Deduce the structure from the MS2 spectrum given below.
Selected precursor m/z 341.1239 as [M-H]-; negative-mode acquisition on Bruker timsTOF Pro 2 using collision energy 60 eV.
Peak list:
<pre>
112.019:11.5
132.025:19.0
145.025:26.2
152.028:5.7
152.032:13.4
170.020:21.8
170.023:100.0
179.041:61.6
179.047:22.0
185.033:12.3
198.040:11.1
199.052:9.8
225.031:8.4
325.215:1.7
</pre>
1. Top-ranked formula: C15H17F3N4O2
2. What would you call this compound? 3-(1-hydroxypropan-2-yl)-3-methyl-1-{1-[4-(trifluoromethyl)phenyl]-1H-pyrazol-4-yl}urea
3. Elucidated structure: CC(CO)N(C)C(=O)Nc1cnn(-c2ccc(C(F)(F)F)cc2)c1
